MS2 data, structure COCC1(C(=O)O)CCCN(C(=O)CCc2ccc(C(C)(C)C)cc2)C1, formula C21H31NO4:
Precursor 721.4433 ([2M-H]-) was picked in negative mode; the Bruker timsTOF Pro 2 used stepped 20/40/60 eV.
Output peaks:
+++ (above 30% of base peak) | 360.216
++ (5-30%) | 172.096 284.203
+ (below 5%) | 187.113 284.190 316.230
CCS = 270.2
